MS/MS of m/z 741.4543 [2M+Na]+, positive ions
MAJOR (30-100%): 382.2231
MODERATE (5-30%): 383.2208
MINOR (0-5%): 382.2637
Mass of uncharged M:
359.2321
Neutral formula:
C19H29N5O2
What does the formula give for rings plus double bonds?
8
Instrument:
Bruker timsTOF Pro 2
Which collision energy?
20 eV
CCS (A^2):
283.9
